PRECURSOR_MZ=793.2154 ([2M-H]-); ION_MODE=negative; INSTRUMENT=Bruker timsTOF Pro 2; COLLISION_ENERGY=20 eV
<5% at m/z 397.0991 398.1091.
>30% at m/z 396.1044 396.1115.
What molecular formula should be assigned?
C17H23N3O4S2
